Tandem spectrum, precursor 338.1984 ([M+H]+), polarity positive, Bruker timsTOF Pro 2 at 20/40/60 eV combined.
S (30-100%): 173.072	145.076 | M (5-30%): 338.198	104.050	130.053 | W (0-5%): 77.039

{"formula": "C19H23N5O", "groups": "amide; benzene ring; piperidine; imidazole; pyrazole", "smiles": "Cc1cc(C2CCCN(C(=O)c3ccc4c(c3)nc(C)n4C)C2)n[nH]1"}
